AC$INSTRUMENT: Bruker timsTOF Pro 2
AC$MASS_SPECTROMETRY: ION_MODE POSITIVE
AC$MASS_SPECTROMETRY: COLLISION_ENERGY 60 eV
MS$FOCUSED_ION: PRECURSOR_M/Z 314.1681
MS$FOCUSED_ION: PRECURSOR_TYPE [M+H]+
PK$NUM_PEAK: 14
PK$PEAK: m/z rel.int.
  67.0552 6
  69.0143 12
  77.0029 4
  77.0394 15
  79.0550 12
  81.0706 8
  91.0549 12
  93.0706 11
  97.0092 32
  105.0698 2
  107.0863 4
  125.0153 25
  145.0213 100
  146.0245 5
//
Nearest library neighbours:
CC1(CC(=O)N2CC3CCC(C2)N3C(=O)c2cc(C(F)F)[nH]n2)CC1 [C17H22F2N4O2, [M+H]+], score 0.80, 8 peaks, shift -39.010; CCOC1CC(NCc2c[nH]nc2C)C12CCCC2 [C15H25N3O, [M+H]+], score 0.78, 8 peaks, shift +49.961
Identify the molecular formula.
C15H21F2N3O2
Annotate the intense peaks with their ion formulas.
145.0213 C5H3F2N2O+; 81.0706 C6H9+; 67.0552 C5H7+
What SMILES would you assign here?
C1(NC(=O)c2cc(C(F)F)[nH]n2)CCOC2(CCCCC2)C1
